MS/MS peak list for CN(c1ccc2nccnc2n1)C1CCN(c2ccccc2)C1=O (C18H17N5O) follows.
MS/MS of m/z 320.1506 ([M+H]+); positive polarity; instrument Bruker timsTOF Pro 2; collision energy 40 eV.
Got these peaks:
- 77.0393; 0.03 [C6H5+]
- 106.0658; 0.57 [C7H8N+]
- 132.0559; 0.02 [C7H6N3+]
- 132.0814; 0.05 [C9H10N+]
- 146.0717; 0.43
- 159.0670; 0.03 [C8H7N4+]
- 160.0757; 0.02 [C10H10NO+]
- 161.0828; 0.06 [C8H9N4+]
- 183.0672; 0.03 [C10H7N4+]
- 184.0746; 0.05
- 185.0823; 0.03 [C10H9N4+]
- 187.0986; 1.00 [C10H11N4+]
- 199.0986; 0.33 [C11H11N4+]
- 227.0934; 0.03 [C12H11N4O+]
